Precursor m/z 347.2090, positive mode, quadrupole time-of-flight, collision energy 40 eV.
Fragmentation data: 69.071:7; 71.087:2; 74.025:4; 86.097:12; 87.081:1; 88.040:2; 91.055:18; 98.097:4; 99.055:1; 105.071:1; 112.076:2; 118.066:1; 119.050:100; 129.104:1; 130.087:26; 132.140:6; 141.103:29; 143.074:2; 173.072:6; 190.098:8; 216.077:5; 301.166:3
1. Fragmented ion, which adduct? [M+H]+
2. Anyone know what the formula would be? C18H26N4O3
3. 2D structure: CCOCC(NC(=O)NCc1noc(-c2ccccc2C)n1)C(C)C
